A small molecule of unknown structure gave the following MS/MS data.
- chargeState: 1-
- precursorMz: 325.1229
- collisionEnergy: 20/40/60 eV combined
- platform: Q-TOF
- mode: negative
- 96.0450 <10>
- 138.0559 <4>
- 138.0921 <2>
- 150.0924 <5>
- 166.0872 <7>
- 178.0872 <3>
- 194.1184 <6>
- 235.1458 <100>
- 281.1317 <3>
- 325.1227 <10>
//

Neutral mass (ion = [M-H]-): 325.1229 + 1.0073 = 326.1302 Da.
Entry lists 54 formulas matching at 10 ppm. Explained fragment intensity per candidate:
C15H22N2O4S +0.5 ppm, 100%
C14H20FN4O2P -1.9 ppm, 100%
C10H23ClN6O2S +3.1 ppm, 98%
C9H23N6O3PS +3.6 ppm, 100%
Candidate C15H22N2O4S preferred (+0.5 ppm, RDBE 6); candidates such as C14H20FN4O2P achieve the same coverage only with more heteroatom kinds.
Can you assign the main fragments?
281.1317 C14H21N2O2S-, loss of carbon dioxide (CO2)
235.1458 C13H19N2O2-, loss of C2H2O2S
178.0872 C10H12NO2-, loss of C5H9NO2S
166.0872 C9H12NO2-, loss of C6H9NO2S
150.0924 C9H12NO-, loss of C6H9NO3S
138.0559 C7H8NO2-, loss of C8H13NO2S
96.0450 C5H6NO-, loss of C10H15NO3S
Annotation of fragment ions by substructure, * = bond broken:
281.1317 *C1(NC(=O)C2CC(=O)N(C3CCCC3)C2)CCSC1
178.0872 *C(=O)C1CC(=O)N(C2CCCC2)C1
150.0924 *C1CC(=O)N(C2CCCC2)C1
These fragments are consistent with 3-(1-cyclopentyl-5-oxopyrrolidine-3-amido)thiolane-3-carboxylic acid, C15H22N2O4S (O=C(NC1(C(=O)O)CCSC1)C1CC(=O)N(C2CCCC2)C1).
